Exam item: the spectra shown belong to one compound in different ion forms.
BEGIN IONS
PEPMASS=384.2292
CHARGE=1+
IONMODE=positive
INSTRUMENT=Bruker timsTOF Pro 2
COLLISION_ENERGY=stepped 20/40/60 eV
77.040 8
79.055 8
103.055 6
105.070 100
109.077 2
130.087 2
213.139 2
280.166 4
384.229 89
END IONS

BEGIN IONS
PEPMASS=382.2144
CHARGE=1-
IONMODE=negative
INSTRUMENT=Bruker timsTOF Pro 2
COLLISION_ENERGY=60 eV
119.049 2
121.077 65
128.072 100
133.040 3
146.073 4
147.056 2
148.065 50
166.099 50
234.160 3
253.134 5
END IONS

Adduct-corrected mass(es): 383.2219 from 384.2292 as [M+H]+, 383.2217 from 382.2144 as [M-H]-.
formula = C22H29N3O3
fragments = from the [M-H]- precursor, 253.134 C16H17N2O-; 166.099 C8H12N3O-; 148.065 C8H8N2O-; 128.072 C6H10NO2-; 121.077 C7H9N2-
smiles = O=C(O)C1(C)CCN(C(=O)CCc2c(C)nn(Cc3ccc(C)cc3)c2C)C1
